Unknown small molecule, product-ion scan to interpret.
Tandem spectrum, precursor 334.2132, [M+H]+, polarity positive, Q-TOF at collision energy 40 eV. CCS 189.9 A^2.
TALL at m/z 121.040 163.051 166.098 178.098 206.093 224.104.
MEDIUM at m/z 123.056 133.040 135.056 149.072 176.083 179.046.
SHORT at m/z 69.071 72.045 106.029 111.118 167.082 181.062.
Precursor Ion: C18H28N3O3+
Formula: C18H27N3O3
Smiles: CCC1CCCCC1OCC(=O)Nc1ccc(C(=O)N(C)C)cn1
Name: 6-{2-[(2-ethylcyclohexyl)oxy]acetamido}-N,N-dimethylpyridine-3-carboxamide
